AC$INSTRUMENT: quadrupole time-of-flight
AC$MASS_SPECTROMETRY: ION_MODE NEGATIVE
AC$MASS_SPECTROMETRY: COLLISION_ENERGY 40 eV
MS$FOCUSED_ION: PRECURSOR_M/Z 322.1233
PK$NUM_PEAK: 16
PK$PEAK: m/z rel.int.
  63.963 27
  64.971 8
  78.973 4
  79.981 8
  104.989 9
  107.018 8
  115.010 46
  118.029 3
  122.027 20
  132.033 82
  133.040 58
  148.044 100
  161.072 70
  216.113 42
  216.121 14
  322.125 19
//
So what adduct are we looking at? [M-H]-. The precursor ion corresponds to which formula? C15H20N3O3S-. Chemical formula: C15H21N3O3S. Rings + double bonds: 7. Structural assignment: CCCS(=O)(=O)NC1CCN(c2nc3ccccc3o2)CC1.
